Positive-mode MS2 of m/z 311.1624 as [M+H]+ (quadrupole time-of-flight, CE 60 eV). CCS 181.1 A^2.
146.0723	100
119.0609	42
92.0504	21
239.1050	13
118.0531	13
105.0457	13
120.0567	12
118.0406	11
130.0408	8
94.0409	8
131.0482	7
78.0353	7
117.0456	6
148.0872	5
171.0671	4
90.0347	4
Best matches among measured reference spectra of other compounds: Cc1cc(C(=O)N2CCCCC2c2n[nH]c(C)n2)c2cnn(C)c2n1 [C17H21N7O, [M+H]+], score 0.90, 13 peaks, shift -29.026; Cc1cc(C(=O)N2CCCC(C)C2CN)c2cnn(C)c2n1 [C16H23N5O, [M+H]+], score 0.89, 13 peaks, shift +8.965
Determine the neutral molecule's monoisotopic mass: 310.1542
Write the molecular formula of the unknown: C16H18N6O
Assign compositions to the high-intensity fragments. 239.1050 C12H11N6+; 146.0723 C8H8N3+; 119.0609 C7H7N2+; 118.0531 C7H6N2+; 92.0504 C6H6N+
Inferred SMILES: Cc1cc(C(=O)Nc2ccnn2CC2CC2)c2cnn(C)c2n1
